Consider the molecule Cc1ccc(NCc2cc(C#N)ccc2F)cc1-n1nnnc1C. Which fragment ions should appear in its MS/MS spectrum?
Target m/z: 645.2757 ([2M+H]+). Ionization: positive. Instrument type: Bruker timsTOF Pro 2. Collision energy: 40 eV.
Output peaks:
m/z: 295.137 | i: 1.00
m/z: 161.096 | i: 0.78
m/z: 323.142 | i: 0.48 | ann: C17H16FN6+
m/z: 174.103 | i: 0.05
CCS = 245.2
